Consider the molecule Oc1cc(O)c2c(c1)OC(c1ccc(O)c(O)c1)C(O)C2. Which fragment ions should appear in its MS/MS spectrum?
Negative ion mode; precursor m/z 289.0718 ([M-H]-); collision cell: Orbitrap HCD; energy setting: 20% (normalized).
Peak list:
major (>30%): 111.0307, 289.0711 [C15H13O6-]. moderate (5-30%): 125.0239 [C6H5O3-], 179.0343 [C9H7O4-], 203.0707 [C12H11O3-], 205.0499, 245.0812 [C14H13O4-]. minor (<5%): 44.9978, 109.0291 [C6H5O2-], 137.0239 [C7H5O3-], 151.0395 [C8H7O3-], 165.0187 [C8H5O4-].
